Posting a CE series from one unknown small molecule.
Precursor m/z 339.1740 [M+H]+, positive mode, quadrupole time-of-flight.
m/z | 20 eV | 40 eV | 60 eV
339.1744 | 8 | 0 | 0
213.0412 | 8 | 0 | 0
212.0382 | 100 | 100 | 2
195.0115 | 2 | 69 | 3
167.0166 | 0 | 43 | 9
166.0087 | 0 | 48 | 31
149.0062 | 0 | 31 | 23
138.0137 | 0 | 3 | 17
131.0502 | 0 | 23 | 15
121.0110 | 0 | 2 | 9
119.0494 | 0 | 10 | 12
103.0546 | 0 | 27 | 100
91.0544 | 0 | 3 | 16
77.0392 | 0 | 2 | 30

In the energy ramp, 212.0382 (C9H10NO3S+) starts as the base peak and 103.0546 (C8H7+) ends as it.
{"fragments": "212.0382 C9H10NO3S+; 195.0115 C9H7O3S+; 167.0166 C8H7O2S+; 166.0087 C8H6O2S+; 149.0062 C8H5OS+; 138.0137 C7H6OS+; 131.0502 C9H7O+; 119.0494 C8H7O+", "formula": "C17H26N2O3S", "name": "N-cyclopropyl-2,4-dimethyl-N-(3-methylbutyl)-5-sulfamoylbenzamide", "smiles": "Cc1cc(C)c(S(N)(=O)=O)cc1C(=O)N(CCC(C)C)C1CC1"}
